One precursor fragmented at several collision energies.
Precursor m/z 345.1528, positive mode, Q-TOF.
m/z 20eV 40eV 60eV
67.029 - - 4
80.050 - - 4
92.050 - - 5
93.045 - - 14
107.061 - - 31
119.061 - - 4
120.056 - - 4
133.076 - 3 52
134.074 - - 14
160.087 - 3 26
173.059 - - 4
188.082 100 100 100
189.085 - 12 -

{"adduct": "[M+H]+", "formula": "C18H18F2N4O", "smiles": "Cc1cc(C)n2nc(C)c(C(=O)N(C)Cc3ccc(F)c(F)c3)c2n1"}
